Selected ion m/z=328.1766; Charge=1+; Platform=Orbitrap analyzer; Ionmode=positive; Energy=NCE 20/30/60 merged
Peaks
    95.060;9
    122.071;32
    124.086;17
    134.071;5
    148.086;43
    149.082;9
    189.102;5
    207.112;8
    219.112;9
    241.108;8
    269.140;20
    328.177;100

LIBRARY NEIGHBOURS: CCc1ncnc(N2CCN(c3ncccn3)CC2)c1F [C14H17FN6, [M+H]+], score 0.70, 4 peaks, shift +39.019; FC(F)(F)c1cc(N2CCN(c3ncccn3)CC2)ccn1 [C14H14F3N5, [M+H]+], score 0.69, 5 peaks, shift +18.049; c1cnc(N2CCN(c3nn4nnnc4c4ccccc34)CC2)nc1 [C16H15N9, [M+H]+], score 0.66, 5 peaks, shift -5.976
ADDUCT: [M+H]+
NEUTRAL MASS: 327.1695
FORMULA: C17H21N5O2
FRAGMENTS: 148.086 C8H10N3+; 124.086 C6H10N3+; 122.071 C6H8N3+
SMILES: Cc1ccc(N2CC(N(C)C(=O)c3noc4c3CCCC4)C2)nn1
